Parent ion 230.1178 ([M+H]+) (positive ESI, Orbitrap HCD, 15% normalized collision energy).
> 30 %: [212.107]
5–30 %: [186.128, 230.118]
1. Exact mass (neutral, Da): 229.1103
2. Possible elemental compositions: C5H17FN5O2P (+0.6 ppm), C14H15NO2 (+1.1 ppm), C7H15N7S (-1.9 ppm), C9H18F3NS (-3.0 ppm); 7 CHNOPSFCl formulas within 5 ppm
3. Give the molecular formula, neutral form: C14H15NO2
4. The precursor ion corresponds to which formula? C14H16NO2+
5. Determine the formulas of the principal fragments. 212.107 C14H14NO+, 186.128 C13H16N+
6. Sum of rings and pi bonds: 8
7. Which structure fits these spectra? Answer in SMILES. OC(=O)c1c(-c2ccccc2)cn(CC)c1C
8. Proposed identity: 1-Ethyl-2-methyl-4-phenyl-1H-pyrrole-3-carboxylic acid
